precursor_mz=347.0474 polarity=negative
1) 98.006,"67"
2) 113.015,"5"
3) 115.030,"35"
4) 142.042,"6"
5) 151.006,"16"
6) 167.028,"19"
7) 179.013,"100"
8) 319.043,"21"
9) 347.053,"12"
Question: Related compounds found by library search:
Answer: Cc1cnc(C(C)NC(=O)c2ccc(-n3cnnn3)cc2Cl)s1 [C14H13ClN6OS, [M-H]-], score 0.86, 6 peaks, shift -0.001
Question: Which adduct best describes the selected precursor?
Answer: [M-H]-
Question: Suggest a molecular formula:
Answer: C14H13ClN6OS
Question: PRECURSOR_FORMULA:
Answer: C14H12ClN6OS-
Question: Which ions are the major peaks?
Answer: 179.013 C7H4ClN4-; 167.028 C7H7N2OS-; 98.006 C4H4NS-
Question: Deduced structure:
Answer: Cc1csc(C(C)NC(=O)c2ccc(-n3cnnn3)cc2Cl)n1
Question: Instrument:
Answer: Bruker timsTOF Pro 2
Question: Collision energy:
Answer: stepped 20/40/60 eV
Question: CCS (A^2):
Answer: 190.0
